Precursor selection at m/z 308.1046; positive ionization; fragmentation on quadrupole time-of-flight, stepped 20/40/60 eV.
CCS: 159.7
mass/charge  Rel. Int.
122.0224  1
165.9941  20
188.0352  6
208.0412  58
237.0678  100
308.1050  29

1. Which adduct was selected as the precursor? [M+H]+
2. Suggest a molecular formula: C12H16F3N3OS
3. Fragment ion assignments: 237.0678 C9H12F3N2S+; 208.0412 C8H9F3NS+; 165.9941 C5H3F3NS+
4. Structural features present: amide, primary amine, piperidine, thiazole, trifluoromethyl
5. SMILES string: CC(N)C(=O)N1CCCC(c2nc(C(F)(F)F)cs2)C1
6. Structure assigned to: 2-amino-1-{3-[4-(trifluoromethyl)-1,3-thiazol-2-yl]piperidin-1-yl}propan-1-one
